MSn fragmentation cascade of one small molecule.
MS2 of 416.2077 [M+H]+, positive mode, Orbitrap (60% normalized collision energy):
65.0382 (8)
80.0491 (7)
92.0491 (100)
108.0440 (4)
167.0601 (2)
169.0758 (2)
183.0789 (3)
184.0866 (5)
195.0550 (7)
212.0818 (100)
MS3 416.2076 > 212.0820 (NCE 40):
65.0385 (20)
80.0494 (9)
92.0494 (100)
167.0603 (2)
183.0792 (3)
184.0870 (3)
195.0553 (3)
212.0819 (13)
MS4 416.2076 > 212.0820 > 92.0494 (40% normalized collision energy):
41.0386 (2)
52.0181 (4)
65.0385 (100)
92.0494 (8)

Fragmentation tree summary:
C24H26N5O2+ -(C12H16N2O)-> C12H10N3O+ -(C6H4N2O)-> C6H6N+
Give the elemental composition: C24H25N5O2. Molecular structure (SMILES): c1ccnc(NCc2ccncc2)c1C(=O)Nc1ccc2c(c1)N(C(C)=O)CC2(C)C.
